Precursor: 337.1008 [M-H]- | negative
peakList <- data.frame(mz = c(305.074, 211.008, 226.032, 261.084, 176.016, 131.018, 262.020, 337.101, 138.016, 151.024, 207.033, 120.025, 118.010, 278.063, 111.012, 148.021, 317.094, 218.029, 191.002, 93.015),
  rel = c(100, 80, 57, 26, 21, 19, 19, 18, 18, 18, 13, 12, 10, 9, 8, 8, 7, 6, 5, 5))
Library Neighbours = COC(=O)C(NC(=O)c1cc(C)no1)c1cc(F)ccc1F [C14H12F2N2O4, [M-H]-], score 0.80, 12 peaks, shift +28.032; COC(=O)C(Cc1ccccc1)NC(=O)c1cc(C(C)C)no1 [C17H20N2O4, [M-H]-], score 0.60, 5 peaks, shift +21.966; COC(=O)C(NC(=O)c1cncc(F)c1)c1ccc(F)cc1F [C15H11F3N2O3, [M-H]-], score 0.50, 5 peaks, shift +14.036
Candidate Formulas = C11H22N4O4S2 (-0.5 ppm), C16H16F2N2O4 (+0.8 ppm), C9H16F2N8O2S (-1.3 ppm), C13H16FN6O2P (+7.2 ppm), C13H20F2N2O4S (-9.2 ppm); 82 CHNOPSFCl formulas within 10 ppm
Formula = C16H16F2N2O4
Neutral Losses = CH4O (methanol) to 305.074
Smiles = n1oc(C(=O)NC(C(=O)OC)c2ccc(F)cc2F)cc1C(C)C
Instrument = Bruker timsTOF Pro 2
Collision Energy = 20/40/60 eV combined
Ccs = 183.7
